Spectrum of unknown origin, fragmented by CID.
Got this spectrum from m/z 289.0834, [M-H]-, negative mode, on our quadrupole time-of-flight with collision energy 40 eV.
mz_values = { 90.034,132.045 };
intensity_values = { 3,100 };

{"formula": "C14H14N2O5", "smiles": "Cc1ccc2oc(C(=O)N3CCOC(C(=O)O)C3)cc2n1"}
